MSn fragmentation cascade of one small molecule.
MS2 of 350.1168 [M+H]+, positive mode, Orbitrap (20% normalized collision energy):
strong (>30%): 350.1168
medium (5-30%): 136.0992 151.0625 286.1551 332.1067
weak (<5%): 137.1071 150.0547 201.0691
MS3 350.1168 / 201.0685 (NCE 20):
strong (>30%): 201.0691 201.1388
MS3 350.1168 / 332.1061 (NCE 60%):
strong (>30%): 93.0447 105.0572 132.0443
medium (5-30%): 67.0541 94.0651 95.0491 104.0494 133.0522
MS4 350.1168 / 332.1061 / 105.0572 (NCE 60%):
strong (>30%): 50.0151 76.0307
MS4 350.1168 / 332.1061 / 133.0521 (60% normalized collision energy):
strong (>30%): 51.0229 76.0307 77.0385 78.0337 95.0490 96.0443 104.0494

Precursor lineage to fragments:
C16H20N3O4S+, minus C8H7NO2 gives C8H13N2O2S+
C16H20N3O4S+, minus H2O gives C16H18N3O3S+, minus C9H11N2O3S gives C7H7N+
C16H20N3O4S+, minus H2O gives C16H18N3O3S+, minus C8H11N2O2S gives C8H7NO+
Question: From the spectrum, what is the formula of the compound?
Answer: C16H19N3O4S
Question: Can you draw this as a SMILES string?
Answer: CN(c1ccc(C(=O)O)cc1)S(=O)(=O)c1c2c(nn1C)CCCC2
